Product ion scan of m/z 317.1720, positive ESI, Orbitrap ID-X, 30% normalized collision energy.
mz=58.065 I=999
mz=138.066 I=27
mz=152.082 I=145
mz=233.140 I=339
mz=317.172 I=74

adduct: [M+H]+
neutral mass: 316.1648
formula: C15H20N6O2
fragments: 233.140 C12H17N4O+, 152.082 C7H10N3O+, 58.065 C3H8N+
rdbe: 9
smiles: COc1ccnc(N2CC3CN(Cc4nc(C)no4)CC3C2)n1
